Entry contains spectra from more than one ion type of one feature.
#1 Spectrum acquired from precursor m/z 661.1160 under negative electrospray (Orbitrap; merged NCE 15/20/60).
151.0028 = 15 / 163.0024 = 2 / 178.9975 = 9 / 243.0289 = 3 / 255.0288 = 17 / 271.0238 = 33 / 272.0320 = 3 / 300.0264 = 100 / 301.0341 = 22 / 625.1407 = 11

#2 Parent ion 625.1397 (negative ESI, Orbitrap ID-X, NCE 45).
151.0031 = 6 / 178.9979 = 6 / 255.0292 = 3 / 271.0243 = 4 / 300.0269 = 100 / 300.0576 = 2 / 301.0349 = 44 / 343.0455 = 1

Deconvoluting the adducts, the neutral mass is 626.1466 from 661.1160 as [M+Cl]-; 626.1470 from 625.1397 as [M-H]-.
What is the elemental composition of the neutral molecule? C27H30O17. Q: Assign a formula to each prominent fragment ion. from the [M+Cl]- precursor, 271.0238 C14H7O6-, 151.0028 C7H3O4-. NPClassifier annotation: Shikimates and Phenylpropanoids / Flavonoids / Flavonols. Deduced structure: O=c1c(OC2OC(COC3OC(CO)C(O)C(O)C3O)C(O)C(O)C2O)c(-c2ccc(O)c(O)c2)oc2cc(O)cc(O)c12. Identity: Quercetin 3-gentiobioside.
